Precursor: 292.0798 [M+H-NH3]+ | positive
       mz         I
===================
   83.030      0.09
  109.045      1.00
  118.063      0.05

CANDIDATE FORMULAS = C15H17FN2O2S (-1.3 ppm), C17H18ClFO2 (+3.7 ppm), C10H20N4O3S2 (+4.5 ppm); 54 CHNOPSFCl formulas within 10 ppm
FORMULA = C15H17FN2O2S
DIAGNOSTIC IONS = 109.045 = fluorobenzyl
GROUPS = primary amine, sulfonamide, benzene ring, aryl fluoride
SMILES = Cc1c(F)cccc1S(=O)(=O)NCC(N)c1ccccc1
INSTRUMENT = Bruker timsTOF Pro 2
COLLISION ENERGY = 40 eV
CCS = 160.7
